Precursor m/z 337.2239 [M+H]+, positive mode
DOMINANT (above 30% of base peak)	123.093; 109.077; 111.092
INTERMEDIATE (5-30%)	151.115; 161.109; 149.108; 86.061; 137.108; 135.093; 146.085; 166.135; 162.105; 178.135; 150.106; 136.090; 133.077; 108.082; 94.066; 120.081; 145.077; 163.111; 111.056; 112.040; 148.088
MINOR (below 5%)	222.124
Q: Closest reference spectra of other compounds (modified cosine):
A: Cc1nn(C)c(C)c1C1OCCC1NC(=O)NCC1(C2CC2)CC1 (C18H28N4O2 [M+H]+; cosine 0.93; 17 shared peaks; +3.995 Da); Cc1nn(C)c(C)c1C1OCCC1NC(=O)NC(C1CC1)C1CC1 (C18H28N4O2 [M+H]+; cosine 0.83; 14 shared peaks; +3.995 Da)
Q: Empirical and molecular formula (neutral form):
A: C17H28N4O3
Q: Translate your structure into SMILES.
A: Cc1nn(C)c(C)c1C1OCCC1NC(=O)NC(C)C1CCOC1
Q: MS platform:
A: Bruker timsTOF Pro 2
Q: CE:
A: 60 eV
Q: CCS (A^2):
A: 173.6
